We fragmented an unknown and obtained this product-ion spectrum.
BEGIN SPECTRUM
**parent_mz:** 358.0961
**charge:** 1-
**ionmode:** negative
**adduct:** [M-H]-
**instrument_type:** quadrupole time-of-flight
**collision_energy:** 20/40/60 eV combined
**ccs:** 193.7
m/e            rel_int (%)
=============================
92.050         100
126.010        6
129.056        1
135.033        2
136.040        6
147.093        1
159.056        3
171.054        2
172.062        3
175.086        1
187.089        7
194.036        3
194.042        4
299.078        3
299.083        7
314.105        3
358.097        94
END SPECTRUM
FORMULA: C18H18ClN3O3
RDBE: 11
GROUPS: carboxylic acid; lactam; tertiary amine; benzene ring; pyridine; aryl chloride
NAME: 2-({[1-(2-chlorophenyl)-2-oxopyrrolidin-3-yl](methyl)amino}methyl)pyridine-3-carboxylic acid
SMILES: CN(Cc1ncccc1C(=O)O)C1CCN(c2ccccc2Cl)C1=O
